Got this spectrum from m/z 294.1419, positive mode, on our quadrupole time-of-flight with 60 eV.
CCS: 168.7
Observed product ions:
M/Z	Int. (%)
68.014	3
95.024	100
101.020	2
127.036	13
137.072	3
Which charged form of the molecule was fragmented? [M+H]+. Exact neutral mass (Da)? 293.1340. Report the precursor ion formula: C15H18F2N3O+. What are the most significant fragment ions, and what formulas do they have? 127.036 C7H5F2+; 95.024 C4H3N2O+. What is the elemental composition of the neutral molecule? C15H17F2N3O. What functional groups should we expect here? amide, benzene ring, imidazole, aryl fluoride. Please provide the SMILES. CC(C)n1cnc(C(=O)N(C)Cc2cc(F)cc(F)c2)c1.
